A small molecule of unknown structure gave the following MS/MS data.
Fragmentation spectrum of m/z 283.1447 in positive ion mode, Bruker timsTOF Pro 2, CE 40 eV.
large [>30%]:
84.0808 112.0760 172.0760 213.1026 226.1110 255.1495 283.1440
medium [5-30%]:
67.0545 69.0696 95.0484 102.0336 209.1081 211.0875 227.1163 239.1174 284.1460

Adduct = [M+H-H2O]+
Formula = C17H20N2O3
Smiles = Cc1cc2occ(C(=O)NCC3CCCC(=O)N3)c2cc1C
